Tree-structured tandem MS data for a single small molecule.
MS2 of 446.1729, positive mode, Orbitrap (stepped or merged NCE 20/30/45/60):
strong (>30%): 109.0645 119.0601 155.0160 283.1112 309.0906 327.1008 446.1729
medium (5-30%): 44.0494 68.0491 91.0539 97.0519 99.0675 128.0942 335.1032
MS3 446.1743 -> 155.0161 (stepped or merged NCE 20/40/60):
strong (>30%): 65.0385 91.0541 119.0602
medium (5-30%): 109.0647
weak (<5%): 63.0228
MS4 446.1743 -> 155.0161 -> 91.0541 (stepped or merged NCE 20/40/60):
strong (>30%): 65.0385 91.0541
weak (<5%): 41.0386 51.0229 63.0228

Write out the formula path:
C22H28N3O5S+ -(C15H21N3O3)-> C7H7O2S+ -(O2S)-> C7H7+
1. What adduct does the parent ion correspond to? [M+H]+
2. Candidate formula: C22H27N3O5S
3. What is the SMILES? CCOc1ccccc1NC(=O)N1CC2CN(S(=O)(=O)c3ccc(C)cc3)CC(C1)O2
